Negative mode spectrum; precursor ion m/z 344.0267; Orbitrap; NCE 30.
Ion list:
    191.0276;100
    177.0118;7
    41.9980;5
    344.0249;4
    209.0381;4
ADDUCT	[M-H]-
NEUTRAL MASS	345.0339
PRECURSOR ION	C16H11ClN3O2S-
FRAGMENTS	41.9980 CNO-
DIAGNOSTIC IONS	41.9980 = cyanate
FORMULA	C16H12ClN3O2S
RDBE	12
GROUPS	amide; benzene ring; thiophene; pyrimidine; aryl chloride
SMILES	O=C(Cn1cnc(-c2cccs2)cc1=O)Nc1ccccc1Cl
